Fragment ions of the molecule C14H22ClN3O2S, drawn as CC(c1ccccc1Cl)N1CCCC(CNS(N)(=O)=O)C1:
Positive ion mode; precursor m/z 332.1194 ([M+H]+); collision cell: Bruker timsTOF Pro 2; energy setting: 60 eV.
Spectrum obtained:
mz: [77.039, 96.081, 98.097, 102.047, 103.055, 115.123, 139.031]
rel_int: [31, 2, 13, 3, 100, 3, 32]
